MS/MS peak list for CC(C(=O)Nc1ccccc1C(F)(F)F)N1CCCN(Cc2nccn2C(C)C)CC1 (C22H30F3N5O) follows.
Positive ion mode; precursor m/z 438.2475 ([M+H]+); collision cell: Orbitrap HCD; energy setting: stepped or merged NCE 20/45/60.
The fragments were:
strong (>30%): 438.247 123.091 112.099 81.044
medium (5-30%): 328.163 254.079 96.080 70.065
